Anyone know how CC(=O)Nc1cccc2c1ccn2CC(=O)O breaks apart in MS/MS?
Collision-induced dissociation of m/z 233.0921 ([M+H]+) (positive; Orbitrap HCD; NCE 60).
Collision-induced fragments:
tall: 132.0679 [C8H8N2+]; 145.0757 [C9H9N2+] | medium: 118.0649 [C8H8N+]; 128.0492 [C9H6N+]; 146.0597 [C9H8NO+] | short: 43.0177 [C2H3O+]; 91.0538; 106.0648; 117.0570 [C8H7N+]; 129.0571 [C9H7N+]; 131.0601 [C8H7N2+]
